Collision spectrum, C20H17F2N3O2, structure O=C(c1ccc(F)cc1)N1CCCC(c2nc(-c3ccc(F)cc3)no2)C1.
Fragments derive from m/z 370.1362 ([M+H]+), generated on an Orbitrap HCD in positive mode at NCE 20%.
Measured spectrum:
over 30%: 123.0239 [C7H4FO+] | 5 to 30%: 206.0977 [C12H13FNO+]	234.0926	370.1360 [C20H18F2N3O2+]
